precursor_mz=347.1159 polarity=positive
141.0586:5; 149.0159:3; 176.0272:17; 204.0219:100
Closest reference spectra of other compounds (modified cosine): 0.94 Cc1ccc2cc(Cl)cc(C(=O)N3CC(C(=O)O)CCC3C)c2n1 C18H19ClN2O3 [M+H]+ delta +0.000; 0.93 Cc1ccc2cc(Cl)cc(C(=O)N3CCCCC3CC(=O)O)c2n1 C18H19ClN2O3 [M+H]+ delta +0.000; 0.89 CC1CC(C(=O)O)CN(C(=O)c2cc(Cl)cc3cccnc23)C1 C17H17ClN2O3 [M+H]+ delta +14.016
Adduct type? [M+H]+
Which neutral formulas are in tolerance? C18H19ClN2O3 (+0.6 ppm), C10H17F3N4O6 (-4.0 ppm), C16H15F5N2O (-5.3 ppm), C18H18O7 (+9.7 ppm), C13H17ClF2N6O (-9.9 ppm); 89 CHNOPSFCl formulas within 10 ppm
Deduce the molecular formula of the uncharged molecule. C18H19ClN2O3
Name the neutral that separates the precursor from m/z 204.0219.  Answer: C7H13NO2
Groups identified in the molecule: carboxylic acid; amide; benzene ring; pyridine; piperidine; aryl chloride
What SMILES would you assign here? Cc1ccc2cc(Cl)cc(C(=O)N3CCC(CC(=O)O)CC3)c2n1
Instrument: Bruker timsTOF Pro 2
Collision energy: 40 eV
Collision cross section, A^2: 181.2
